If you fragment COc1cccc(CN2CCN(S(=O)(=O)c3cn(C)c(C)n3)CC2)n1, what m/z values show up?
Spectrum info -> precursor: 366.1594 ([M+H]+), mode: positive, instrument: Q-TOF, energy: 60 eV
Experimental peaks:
-----
77.0400 (9) = C6H5+
80.0506 (18) = C5H6N+
91.0428 (19) = C6H5N+
107.0375 (9)
108.0454 (27) = C6H6NO+
122.0611 (58) = C7H8NO+
123.0689 (100)
148.0641 (10)
-----
CCS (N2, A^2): 184.4
